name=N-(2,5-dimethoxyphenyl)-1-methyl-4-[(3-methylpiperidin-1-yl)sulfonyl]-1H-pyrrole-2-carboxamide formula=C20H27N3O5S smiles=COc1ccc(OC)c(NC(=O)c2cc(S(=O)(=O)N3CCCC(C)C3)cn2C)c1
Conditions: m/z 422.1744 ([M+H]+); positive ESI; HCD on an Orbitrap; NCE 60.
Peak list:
dominant, > 30 %	124.0393, 107.0366 [C6H5NO+], 108.0444 [C6H6NO+], 229.0611, 98.0964 [C6H12N+]
intermediate, 5–30 %	201.0661, 80.0495 [C5H6N+], 172.0064 [C6H6NO3S+]
